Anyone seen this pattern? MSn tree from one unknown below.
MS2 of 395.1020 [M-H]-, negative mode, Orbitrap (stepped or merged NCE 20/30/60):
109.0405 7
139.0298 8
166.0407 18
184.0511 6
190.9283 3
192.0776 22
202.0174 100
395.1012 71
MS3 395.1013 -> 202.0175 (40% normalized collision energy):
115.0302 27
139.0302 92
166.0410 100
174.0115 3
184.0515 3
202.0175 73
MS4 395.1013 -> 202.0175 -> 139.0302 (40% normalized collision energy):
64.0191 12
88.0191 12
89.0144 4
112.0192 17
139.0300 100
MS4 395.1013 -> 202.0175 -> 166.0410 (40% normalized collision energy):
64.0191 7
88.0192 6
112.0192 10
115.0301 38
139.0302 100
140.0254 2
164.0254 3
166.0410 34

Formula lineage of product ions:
C19H16ClN6O2- -(C9H11N3O2)-> C10H5ClN3- -(CH2ClN)-> C9H3N2-
C19H16ClN6O2- -(C9H11N3O2)-> C10H5ClN3- -(ClH)-> C10H4N3-
FORMULA: C19H17ClN6O2
SMILES: CC(=O)c1cc(C(=O)NC(C)Cn2ccc(-c3ccc(C#N)c(Cl)c3)n2)[nH]n1
